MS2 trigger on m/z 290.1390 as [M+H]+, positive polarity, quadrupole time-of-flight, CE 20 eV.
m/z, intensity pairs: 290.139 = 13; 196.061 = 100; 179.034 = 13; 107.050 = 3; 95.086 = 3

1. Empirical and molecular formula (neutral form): C16H19NO4
2. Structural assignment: CC1(NC(=O)c2ccc(OCC(=O)O)cc2)CC=CCC1
